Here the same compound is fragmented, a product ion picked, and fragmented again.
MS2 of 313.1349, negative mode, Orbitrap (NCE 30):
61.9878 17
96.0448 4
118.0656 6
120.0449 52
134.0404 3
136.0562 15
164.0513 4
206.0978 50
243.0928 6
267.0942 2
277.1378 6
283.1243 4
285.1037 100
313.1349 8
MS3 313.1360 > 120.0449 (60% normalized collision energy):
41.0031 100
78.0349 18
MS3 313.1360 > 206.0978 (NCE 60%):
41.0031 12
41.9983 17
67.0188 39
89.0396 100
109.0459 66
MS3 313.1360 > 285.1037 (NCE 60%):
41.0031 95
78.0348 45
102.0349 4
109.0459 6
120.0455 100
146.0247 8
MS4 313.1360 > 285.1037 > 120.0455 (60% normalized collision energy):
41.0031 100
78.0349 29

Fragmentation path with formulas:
C18H18FN2O2- -(C11H12FNO)-> C7H6NO-
C18H18FN2O2- -(C2H4)-> C16H14FN2O2- -(C9H8FNO)-> C7H6NO-
1. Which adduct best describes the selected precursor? [M-H]-
2. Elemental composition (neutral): C18H19FN2O2
3. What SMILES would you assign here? Cc1ccc(CNC(=O)C2CCOC2c2ccncc2)cc1F
4. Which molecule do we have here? rac-(2R,3R)-N-[(3-fluoro-4-methylphenyl)methyl]-2-(pyridin-4-yl)oxolane-3-carboxamide
